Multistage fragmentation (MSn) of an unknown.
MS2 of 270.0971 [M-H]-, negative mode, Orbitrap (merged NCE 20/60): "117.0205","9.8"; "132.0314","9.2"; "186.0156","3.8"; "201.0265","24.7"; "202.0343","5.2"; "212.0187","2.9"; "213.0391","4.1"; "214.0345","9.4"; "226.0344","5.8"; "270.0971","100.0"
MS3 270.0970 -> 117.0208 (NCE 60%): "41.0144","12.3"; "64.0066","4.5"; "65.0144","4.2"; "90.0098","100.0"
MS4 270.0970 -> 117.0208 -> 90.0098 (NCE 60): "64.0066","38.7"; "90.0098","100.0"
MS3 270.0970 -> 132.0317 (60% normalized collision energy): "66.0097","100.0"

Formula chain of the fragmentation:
C11H11F3N5- -(C6H10F3N)-> C5HN4- -(CHN)-> C4N3-
C11H11F3N5- -(C6H9F3)-> C5H2N5-
FORMULA	C11H12F3N5
SMILES	FC(F)(F)c1nc(N2CCCCC2)c2[nH]cnc2n1
